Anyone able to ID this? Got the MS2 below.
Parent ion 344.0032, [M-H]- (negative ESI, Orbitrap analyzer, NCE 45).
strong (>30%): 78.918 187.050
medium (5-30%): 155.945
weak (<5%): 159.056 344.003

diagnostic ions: 78.918 = bromide
formula: C15H12BrN3O2
rdbe: 11
groups: amide; lactam; benzene ring; pyridine; aryl bromide
smiles: O=C1CCc2cc(NC(=O)c3cncc(Br)c3)ccc2N1
name: 5-BROMO-N-(2-OXO-1,2,3,4-TETRAHYDROQUINOLIN-6-YL)PYRIDINE-3-CARBOXAMIDE
